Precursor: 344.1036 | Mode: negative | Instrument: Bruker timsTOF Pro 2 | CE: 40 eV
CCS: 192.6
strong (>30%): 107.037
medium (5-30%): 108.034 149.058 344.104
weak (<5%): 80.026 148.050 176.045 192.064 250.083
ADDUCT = [M-H]-
NEUTRAL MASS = 345.1105
FORMULA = C15H16ClN7O
GROUPS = amide; benzene ring; aryl chloride
SMILES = Cc1nc(C(=O)NC(C)(C)c2cccc(Cl)c2)nn1-c1nnc[nH]1
